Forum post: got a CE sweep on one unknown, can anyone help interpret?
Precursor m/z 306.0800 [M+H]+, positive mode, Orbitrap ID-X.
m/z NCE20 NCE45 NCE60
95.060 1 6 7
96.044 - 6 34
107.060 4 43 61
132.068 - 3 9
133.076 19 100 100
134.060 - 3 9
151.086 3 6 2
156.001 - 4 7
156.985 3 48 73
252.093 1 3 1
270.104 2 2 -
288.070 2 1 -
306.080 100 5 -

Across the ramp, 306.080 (C15H14ClFN3O+) is the base peak at the low end and 133.076 (C8H9N2+) at the high end.
What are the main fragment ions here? 156.985 C7H3ClFO+, 133.076 C8H9N2+, 107.060 C6H7N2+
Which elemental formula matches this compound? C15H13ClFN3O
SMILES: O=C(NC1CN(c2ccccn2)C1)c1ccc(F)cc1Cl
